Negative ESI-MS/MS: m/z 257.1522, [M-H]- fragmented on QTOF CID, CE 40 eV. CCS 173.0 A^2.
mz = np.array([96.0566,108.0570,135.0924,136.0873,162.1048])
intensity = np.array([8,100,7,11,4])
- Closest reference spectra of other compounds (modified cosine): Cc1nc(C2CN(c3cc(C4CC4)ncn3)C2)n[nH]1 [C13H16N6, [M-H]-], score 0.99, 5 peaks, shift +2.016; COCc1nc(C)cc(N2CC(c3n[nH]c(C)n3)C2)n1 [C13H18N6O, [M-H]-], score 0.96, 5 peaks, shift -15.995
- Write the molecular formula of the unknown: C13H18N6
- Main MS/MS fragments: 162.1048 C9H12N3-, 136.0873 C7H10N3-, 135.0924 C8H11N2-, 108.0570 C5H6N3-, 96.0566 C4H6N3-
- Groups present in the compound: pyrimidine
- What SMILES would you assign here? c1(N2CC(c3n[nH]c(C)n3)C2)cc(C(C)C)ncn1
